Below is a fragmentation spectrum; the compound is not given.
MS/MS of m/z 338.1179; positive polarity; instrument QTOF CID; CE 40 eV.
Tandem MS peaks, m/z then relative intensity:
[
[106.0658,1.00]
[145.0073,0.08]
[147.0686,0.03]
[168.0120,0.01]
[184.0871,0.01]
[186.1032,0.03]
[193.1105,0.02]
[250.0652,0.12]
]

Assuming [M+H]+, subtracting the adduct gives 338.1179 - 1.0073 = 337.1106 Da for the neutral.
Of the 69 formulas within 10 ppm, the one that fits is C15H19N3O4S (+3.0 ppm, RDBE 8).
Working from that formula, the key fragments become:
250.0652 C11H12N3O2S+, loss of C4H8O2
145.0073 C4H5N2O2S+, loss of C11H15NO2
106.0658 C7H8N+, loss of C8H12N2O4S
Compound: c1cc(S(=O)(=O)Nc2ccc(CC(CC)C(=O)O)cc2)nn1C; Formula: C15H19N3O4S
